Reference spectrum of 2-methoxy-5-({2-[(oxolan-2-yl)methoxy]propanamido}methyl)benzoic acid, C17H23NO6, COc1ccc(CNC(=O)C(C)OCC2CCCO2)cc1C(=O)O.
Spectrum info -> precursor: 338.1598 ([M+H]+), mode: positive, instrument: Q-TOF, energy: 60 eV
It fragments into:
(77.039,45) C6H5+
(105.034,48) C7H5O+
(133.029,100) C8H5O2+
(149.059,4) C9H9O2+
(165.055,14) C9H9O3+
Ion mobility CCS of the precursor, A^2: 177.3
